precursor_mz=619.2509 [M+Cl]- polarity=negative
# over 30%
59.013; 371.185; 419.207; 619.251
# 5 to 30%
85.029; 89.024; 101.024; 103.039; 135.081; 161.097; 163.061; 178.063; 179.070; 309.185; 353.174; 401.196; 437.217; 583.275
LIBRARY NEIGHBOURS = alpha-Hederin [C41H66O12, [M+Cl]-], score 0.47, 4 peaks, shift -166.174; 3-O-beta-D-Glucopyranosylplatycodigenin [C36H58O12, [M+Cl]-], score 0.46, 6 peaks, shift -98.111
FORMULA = C29H44O12
NP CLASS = Terpenoids > Steroids > Cardenolides
NAME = ouabain
SMILES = CC1OC(OC2CC(O)C3(CO)C4C(O)CC5(C)C(C6=CC(=O)OC6)CCC5(O)C4CCC3(O)C2)C(O)C(O)C1O
MAIN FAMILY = Apocynaceae
INSTRUMENT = Orbitrap ID-X
COLLISION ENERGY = stepped or merged NCE 20/30/60
